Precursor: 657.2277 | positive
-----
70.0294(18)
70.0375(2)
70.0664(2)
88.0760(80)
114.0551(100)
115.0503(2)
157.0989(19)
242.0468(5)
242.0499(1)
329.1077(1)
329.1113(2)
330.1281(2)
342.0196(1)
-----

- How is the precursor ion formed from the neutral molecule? [2M+H]+
- Predicted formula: C14H20N2O5S
- What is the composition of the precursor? C28H41N4O10S2+
- Key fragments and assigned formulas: 242.0468 C10H12NO4S+; 157.0989 C7H13N2O2+; 114.0551 C5H8NO2+; 88.0760 C4H10NO+; 70.0294 C3H4NO+
- Give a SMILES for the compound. CS(=O)(=O)c1ccc(OCCNC(=O)N2CCOCC2)cc1
- Instrument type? Bruker timsTOF Pro 2
- Energy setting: 60 eV
- CCS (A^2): 233.1
